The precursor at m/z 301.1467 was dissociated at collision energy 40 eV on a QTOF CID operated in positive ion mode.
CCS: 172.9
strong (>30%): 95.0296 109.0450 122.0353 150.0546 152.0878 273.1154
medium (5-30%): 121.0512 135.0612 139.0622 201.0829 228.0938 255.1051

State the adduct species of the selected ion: [M+H]+
Give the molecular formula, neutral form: C16H17FN4O
Elucidated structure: n1cnc(N)c(C(=O)NCC2(c3ccc(F)cc3)CCC2)c1
